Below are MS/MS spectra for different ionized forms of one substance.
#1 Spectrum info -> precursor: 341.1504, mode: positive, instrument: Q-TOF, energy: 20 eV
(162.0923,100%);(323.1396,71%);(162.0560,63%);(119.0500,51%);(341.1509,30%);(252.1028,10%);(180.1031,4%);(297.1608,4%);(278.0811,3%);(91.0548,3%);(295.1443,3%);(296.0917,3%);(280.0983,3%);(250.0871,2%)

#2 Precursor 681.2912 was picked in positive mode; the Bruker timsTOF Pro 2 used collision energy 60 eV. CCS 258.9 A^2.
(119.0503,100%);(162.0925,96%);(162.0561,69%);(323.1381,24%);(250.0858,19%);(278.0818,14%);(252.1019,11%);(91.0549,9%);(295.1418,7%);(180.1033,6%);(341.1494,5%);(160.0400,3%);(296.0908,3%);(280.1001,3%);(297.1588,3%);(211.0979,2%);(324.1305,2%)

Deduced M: 340.1431 from 341.1504 as [M+H]+; 340.1420 from 681.2912 as [2M+H]+.
{"formula": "C19H20N2O4", "fragments": "from the [2M+H]+ precursor, 323.1381 C19H19N2O3+; 250.0858 C16H12NO2+; 162.0925 C10H12NO+; 162.0561 C9H8NO2+; 119.0503 C8H7O+", "smiles": "CN(C)C(=O)c1cccc(COC(=O)c2cc3c([nH]c2=O)CCC3)c1", "name": "[3-(dimethylcarbamoyl)phenyl]methyl 2-oxo-1H,2H,5H,6H,7H-cyclopenta[b]pyridine-3-carboxylate"}
